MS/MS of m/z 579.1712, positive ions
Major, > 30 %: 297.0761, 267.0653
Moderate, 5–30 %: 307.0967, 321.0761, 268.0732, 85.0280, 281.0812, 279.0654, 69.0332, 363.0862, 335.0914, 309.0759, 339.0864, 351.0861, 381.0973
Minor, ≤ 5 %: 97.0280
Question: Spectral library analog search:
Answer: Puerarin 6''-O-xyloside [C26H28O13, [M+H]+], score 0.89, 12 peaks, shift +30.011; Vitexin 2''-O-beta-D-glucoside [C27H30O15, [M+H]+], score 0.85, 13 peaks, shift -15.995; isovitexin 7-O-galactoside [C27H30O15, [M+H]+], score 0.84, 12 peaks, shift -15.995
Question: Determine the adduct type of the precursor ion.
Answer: [M+H]+
Question: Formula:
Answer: C27H30O14
Question: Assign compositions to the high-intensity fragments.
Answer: 321.0761 C19H13O5+, 297.0761 C17H13O5+, 267.0653 C16H11O4+
Question: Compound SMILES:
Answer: O=c1c(-c2ccc(OC3OC(CO)C(O)C(O)C3O)cc2)coc2c(C3OC(CO)C(O)C(O)C3O)c(O)ccc12
Question: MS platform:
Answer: Orbitrap ID-X
Question: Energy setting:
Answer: 60% (normalized)
